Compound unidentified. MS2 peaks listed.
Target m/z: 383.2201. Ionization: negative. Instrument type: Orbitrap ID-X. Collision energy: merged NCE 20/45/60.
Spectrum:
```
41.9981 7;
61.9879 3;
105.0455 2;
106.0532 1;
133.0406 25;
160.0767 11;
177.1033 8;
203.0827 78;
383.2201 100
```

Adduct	[M-H]-
Formula	C20H28N6O2
Smiles	CC(C)C(=O)Nc1ccc(NC(=O)N2CCN(Cc3nccn3C)CC2)cc1
